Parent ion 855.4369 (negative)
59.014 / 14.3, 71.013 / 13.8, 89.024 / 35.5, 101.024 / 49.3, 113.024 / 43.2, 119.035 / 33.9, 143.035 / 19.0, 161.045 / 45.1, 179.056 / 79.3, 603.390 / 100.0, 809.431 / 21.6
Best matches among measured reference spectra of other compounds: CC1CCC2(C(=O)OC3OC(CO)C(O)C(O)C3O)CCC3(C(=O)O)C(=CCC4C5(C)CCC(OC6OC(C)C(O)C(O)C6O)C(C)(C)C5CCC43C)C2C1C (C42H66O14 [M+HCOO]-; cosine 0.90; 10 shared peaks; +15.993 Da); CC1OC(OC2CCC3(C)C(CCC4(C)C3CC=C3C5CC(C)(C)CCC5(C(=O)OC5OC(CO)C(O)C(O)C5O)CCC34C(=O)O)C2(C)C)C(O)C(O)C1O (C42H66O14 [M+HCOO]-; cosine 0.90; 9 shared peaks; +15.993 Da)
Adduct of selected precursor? [M+HCOO]-
Predicted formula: C42H66O15
Fragment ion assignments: 603.390 C35H55O8-, 179.056 C6H11O6-, 101.024 C4H5O3-
Q: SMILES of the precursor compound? CC1CCC2(C(=O)OC3OC(CO)C(O)C(O)C3O)CCC3(C(=O)O)C(=CCC4C5(C)CCC(OC6OC(CO)C(O)C(O)C6O)C(C)(C)C5CCC43C)C2C1C
Instrument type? Orbitrap ID-X
CE: NCE 15%
